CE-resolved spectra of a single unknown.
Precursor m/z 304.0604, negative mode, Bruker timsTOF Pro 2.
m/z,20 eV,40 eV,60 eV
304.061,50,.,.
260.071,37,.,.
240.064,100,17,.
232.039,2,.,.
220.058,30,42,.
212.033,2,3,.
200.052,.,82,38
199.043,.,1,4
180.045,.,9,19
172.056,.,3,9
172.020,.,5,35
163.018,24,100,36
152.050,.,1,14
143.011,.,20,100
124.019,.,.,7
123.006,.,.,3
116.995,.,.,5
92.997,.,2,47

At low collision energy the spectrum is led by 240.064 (C12H9F3NO-); at high energy, 143.011 (C7H2F3-) takes over.
Fragmented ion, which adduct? [M-H]-. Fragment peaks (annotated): 260.071 C12H10F4NO-, 240.064 C12H9F3NO-, 220.058 C12H8F2NO-, 163.018 C7H3F4-, 143.011 C7H2F3-. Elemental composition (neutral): C13H11F4NO3. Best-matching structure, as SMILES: O=C(O)C1CCCN1C(=O)c1cc(F)cc(C(F)(F)F)c1.
